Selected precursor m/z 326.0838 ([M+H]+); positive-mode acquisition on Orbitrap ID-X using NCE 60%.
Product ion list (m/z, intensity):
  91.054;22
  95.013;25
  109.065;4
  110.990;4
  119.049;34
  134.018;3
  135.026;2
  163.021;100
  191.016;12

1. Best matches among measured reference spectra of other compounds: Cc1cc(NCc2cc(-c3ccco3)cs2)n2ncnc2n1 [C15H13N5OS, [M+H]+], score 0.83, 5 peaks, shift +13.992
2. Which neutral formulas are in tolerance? C11H9F6N5 (+1.0 ppm), C12H18Cl2FN3O2 (+1.6 ppm), C18H15NO3S (-2.3 ppm), C10H14ClF2N5O3 (+3.7 ppm), C8H11ClF3N9 (-3.9 ppm); 33 CHNOPSFCl formulas within 5 ppm
3. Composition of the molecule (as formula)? C18H15NO3S
4. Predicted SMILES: Cc1ccccc1C(=O)NCc1ccc(C(=O)c2ccco2)s1
